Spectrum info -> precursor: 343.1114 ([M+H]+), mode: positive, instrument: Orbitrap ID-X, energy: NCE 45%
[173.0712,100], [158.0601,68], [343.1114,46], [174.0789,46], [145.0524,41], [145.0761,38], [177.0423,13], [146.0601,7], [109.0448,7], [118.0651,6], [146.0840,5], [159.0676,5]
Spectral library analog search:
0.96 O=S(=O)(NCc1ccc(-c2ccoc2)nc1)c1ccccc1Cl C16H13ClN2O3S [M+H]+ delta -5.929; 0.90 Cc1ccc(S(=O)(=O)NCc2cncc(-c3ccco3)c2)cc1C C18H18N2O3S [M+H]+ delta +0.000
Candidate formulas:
C16H12F2N6O (+0.2 ppm), C18H18N2O3S (+0.9 ppm), C21H14F4 (+2.8 ppm); 44 CHNOPSFCl formulas within 5 ppm
Molecular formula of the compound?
C18H18N2O3S
Enter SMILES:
Cc1ccc(C)c(S(=O)(=O)NCc2ccc(-c3ccco3)nc2)c1
